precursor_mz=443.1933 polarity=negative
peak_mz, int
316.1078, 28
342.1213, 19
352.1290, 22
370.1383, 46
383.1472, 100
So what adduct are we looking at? [M-H]-. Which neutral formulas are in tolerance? C22H28N4O6 (-0.7 ppm), C13H30F2N10OS2 (-1.8 ppm), C15H34ClN6O5P (-2.5 ppm), C17H31F3N4O4S (-2.8 ppm), C19H34F2O7S (+2.8 ppm); 78 CHNOPSFCl formulas within 5 ppm. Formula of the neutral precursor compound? C22H28N4O6. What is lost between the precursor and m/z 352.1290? C3H9NO2. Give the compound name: mitoxantrone. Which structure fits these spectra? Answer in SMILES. O=C1c2c(O)ccc(O)c2C(=O)c2c(NCCNCCO)ccc(NCCNCCO)c21. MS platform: Orbitrap ID-X. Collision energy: 30% (normalized).
